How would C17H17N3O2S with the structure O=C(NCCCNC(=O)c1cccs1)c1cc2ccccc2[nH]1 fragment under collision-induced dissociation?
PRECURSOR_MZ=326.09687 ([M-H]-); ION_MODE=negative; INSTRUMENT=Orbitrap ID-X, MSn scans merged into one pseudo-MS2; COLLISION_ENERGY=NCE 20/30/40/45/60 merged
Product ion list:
m_z:326.09672; height:100
m_z:242.09312; height:45
m_z:199.08746; height:30
m_z:171.05621; height:5
m_z:116.05052; height:33
m_z:82.99548; height:37
m_z:41.99826; height:61
